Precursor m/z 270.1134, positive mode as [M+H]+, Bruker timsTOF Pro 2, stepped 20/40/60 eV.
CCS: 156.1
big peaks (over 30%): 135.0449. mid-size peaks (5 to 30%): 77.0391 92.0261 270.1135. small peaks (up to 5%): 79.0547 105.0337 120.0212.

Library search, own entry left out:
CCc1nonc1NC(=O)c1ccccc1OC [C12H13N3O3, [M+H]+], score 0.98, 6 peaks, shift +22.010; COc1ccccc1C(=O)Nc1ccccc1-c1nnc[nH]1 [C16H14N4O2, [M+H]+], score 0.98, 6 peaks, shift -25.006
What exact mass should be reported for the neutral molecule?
269.1052
Possible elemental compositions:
C10H21Cl2N3O (-0.2 ppm), C13H16FNO4 (-0.8 ppm), C16H15NO3 (+3.5 ppm); 21 CHNOPSFCl formulas within 10 ppm
Elemental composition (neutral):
C16H15NO3
Determine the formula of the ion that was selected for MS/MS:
C16H16NO3+
Formula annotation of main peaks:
135.0449 C8H7O2+, 92.0261 C6H4O+, 77.0391 C6H5+
In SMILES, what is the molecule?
COc1ccccc1C(=O)N1CCOc2ccccc21
Compound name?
4-(2-methoxybenzoyl)-3,4-dihydro-2H-1,4-benzoxazine
